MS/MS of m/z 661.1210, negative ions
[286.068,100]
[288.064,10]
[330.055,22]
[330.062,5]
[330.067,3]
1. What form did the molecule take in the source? [2M-H]-
2. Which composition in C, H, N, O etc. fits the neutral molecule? C14H18ClNO4S
3. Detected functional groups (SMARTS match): carboxylic acid, sulfonamide, benzene ring, piperidine, aryl chloride
4. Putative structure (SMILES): Cc1ccc(Cl)c(S(=O)(=O)N2CCCCC2CC(=O)O)c1
5. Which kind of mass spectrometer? Bruker timsTOF Pro 2
6. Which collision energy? 40 eV
7. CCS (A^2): 235.4
